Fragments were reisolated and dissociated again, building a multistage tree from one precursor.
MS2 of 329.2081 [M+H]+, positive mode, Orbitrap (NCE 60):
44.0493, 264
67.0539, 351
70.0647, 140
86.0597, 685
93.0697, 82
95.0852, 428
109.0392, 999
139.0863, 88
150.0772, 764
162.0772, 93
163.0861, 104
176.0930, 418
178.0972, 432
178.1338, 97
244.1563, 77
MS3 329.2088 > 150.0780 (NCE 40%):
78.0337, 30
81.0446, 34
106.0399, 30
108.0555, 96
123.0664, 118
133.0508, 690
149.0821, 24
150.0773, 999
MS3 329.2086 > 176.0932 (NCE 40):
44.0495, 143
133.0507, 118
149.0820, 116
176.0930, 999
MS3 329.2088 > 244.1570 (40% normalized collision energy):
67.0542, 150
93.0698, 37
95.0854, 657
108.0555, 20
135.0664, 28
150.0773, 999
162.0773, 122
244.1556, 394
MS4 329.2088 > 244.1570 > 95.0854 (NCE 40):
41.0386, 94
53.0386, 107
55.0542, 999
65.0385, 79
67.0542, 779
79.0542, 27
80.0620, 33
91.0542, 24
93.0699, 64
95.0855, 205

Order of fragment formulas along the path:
C17H25N6O+ -(C11H17NO)-> C6H8N5+
C17H25N6O+ -(C9H15NO)-> C8H10N5+
1. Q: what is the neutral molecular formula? C17H24N6O
2. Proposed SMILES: CC(=O)N1CCN(c2ncnc3c2cnn3C)CC12CCCCC2
3. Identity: 1-(4-{1-methyl-1H-pyrazolo[3,4-d]pyrimidin-4-yl}-1,4-diazaspiro[5.5]undecan-1-yl)ethan-1-one
